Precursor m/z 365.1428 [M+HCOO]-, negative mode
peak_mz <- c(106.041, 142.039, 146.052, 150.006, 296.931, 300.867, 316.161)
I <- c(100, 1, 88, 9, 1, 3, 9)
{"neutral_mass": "320.1449", "formula": "C16H18F2N4O", "precursor_ion": "C17H19F2N4O3-", "fragments": "146.052 C5H6F2N3-, 106.041 C5H4N3-", "smiles": "CC1(NC(=O)Nc2ccn(CC(F)F)n2)Cc2ccccc2C1", "instrument": "Bruker timsTOF Pro 2", "collision_energy": "40 eV", "ccs": "192.5"}
